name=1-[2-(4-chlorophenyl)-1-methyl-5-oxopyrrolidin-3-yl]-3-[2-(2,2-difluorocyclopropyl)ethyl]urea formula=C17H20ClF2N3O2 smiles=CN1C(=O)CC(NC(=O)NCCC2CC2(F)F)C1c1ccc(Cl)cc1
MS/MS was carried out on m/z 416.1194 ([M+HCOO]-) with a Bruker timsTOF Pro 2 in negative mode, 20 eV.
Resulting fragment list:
Abundant, > 30 %:
370.1138 [C17H19ClF2N3O2-] 206.0383
Less abundant, 5–30 %:
416.1187 163.0687 [C6H9F2N2O-]
CCS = 195.6
